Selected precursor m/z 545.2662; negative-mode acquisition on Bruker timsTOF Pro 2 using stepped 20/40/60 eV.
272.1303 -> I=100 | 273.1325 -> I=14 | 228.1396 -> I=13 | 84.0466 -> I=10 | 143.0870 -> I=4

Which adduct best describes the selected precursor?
[2M-H]-
What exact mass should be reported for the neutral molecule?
273.1365
Determine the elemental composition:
C16H19NO3
Product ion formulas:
272.1303 C16H18NO3-, 228.1396 C15H18NO-, 143.0870 C11H11-, 84.0466 C4H6NO-
Candidate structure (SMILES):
Cc1ccc2c(c1)C(NC(=O)C1CC1C(=O)O)C(C)C2
